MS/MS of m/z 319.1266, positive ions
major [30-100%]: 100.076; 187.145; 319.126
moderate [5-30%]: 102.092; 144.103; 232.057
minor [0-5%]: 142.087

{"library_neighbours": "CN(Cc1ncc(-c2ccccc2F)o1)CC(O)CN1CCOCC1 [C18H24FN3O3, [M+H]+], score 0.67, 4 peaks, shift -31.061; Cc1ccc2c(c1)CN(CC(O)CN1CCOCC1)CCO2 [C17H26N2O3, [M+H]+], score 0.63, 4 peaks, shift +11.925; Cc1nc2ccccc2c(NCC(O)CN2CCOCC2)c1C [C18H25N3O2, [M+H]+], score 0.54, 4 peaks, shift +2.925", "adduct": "[M+H]+", "neutral_mass": "318.1184", "formula": "C12H22N4O2S2", "fragments": "187.145 C9H19N2O2+, 144.103 C7H14NO2+, 100.076 C5H10NO+", "groups": "alcohol; tertiary amine; thioether; morpholine", "smiles": "CSc1nnc(CN(C)CC(O)CN2CCOCC2)s1", "instrument": "Bruker timsTOF Pro 2", "collision_energy": "20 eV", "ccs": "167.9"}
